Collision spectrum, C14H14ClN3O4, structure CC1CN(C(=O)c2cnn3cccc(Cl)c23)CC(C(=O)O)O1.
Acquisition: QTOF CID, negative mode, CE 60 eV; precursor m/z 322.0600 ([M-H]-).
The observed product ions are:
major (30-100%): m/z 151.007 [C7H4ClN2-], 115.031 [C7H3N2-]
moderate (5-30%): m/z 176.003 [C8H3ClN3-], 140.024, 114.023 [C7H2N2-], 113.014 [C7HN2-], 90.009, 88.019
minor (0-5%): m/z 157.028, 142.043, 142.039, 74.003
Ion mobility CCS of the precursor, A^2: 178.3
